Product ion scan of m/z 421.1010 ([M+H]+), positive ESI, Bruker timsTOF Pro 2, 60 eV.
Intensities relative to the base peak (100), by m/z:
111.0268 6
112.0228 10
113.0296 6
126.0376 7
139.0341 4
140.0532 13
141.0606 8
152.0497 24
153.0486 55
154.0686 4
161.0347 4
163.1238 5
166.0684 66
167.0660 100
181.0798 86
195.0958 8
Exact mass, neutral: 420.0926. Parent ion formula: C18H21N4O4S2+. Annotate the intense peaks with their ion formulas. 181.0798 C9H13N2S+; 166.0684 C9H12NS+; 153.0486 C7H9N2S+; 140.0532 C7H10NS+; 112.0228 C5H6NS+. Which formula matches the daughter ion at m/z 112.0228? C5H6NS+. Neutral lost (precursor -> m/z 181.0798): C9H8N2O4S. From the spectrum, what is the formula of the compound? C18H20N4O4S2. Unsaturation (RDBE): 11. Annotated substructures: sulfonamide, benzene ring, thiazole, pyrimidine. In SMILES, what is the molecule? CCc1nc2c(s1)C(N(C)S(=O)(=O)c1ccc3[nH]c(=O)[nH]c(=O)c3c1)CCC2.
